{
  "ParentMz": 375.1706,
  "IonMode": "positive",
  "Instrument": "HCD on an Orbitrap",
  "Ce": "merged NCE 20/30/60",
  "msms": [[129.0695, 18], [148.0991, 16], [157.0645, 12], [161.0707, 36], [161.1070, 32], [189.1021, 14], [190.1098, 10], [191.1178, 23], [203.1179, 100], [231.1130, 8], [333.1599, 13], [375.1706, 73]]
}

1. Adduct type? [M+H]+
2. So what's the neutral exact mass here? 374.1630
3. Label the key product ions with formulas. 333.1599 C21H21N2O2+; 203.1179 C12H15N2O+; 191.1178 C11H15N2O+; 189.1021 C11H13N2O+; 161.1070 C10H13N2+; 161.0707 C9H9N2O+; 148.0991 C9H12N2+; 129.0695 C10H9+
4. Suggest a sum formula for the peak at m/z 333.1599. C21H21N2O2+
5. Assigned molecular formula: C23H22N2O3
6. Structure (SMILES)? c1(OCC(=O)Nc2ccc3c(c2)N(C(C)=O)CCC3)ccc2ccccc2c1
